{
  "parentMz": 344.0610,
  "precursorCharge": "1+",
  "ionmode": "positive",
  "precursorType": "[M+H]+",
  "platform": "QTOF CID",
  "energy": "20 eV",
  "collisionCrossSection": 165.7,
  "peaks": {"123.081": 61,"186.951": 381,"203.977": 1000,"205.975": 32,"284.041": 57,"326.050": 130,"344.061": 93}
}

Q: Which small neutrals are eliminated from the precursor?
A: H2O (water) to 326.050, C2H4O2 (acetic acid) to 284.041
Q: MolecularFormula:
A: C13H18BrN3O3
Q: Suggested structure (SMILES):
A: OC(=O)CC1(NC(=O)c2nn(C)cc2Br)CCCCC1
